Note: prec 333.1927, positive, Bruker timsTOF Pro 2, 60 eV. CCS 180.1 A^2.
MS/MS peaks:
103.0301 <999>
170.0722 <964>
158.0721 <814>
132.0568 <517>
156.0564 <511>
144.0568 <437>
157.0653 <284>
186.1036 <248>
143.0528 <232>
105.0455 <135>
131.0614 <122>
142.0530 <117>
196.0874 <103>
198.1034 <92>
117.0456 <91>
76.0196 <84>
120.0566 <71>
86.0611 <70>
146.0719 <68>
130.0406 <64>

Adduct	[M+H]+
Formula	C17H24N4O3
Smiles	CN(C)C(=O)COCC1CN(c2cc(C#N)ccn2)CC(C)(C)O1
